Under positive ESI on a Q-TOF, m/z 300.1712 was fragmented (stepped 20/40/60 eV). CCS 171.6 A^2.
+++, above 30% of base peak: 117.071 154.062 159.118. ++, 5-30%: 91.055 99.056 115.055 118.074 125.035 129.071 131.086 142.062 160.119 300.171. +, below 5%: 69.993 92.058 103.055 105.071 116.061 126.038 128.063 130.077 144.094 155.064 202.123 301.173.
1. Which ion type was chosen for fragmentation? [M+H]+
2. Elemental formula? C17H21N3O2
3. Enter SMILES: c1(C)cc(NC(=O)N2CCC(c3ccccc3)C2(C)C)no1
4. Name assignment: 2,2-dimethyl-N-(5-methyl-1,2-oxazol-3-yl)-3-phenylpyrrolidine-1-carboxamide
